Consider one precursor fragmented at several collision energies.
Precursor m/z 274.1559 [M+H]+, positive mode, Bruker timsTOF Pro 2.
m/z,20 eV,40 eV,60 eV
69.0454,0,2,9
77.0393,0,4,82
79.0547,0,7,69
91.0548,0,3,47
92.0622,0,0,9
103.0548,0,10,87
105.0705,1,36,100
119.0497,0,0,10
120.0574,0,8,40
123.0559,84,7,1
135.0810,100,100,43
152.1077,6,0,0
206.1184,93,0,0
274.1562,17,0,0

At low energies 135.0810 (C9H11O+) dominates the spectrum; 105.0705 (C8H9+) does so at high energies.
Q: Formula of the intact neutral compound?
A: C15H19N3O2
Q: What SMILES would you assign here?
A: C(Cc1ccc(OC)cc1)NC(=O)CCn1cccn1
